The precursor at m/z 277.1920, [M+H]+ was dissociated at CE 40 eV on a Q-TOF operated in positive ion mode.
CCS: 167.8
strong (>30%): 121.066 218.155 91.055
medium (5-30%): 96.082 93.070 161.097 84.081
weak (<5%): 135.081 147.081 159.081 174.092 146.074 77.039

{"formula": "C16H24N2O2", "groups": "amide, methoxy, tertiary amine, benzene ring, piperidine", "smiles": "CNC(=O)CN1CCCC(Cc2ccccc2OC)C1", "name": "2-{3-[(2-methoxyphenyl)methyl]piperidin-1-yl}-N-methylacetamide"}
